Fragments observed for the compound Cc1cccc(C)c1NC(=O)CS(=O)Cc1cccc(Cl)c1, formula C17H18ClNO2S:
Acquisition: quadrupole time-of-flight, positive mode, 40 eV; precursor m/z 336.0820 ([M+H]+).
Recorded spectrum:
peak_list = {125.0158: (100, "C7H6Cl+"), 120.0812: (16, "C8H10N+"), 89.0388: (5, "C7H5+"), 163.0997: (4, "C10H13NO+"), 122.0962: (3, "C8H12N+"), 246.1041: 3, 148.0760: (2, "C9H10NO+")}
CCS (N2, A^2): 171.8
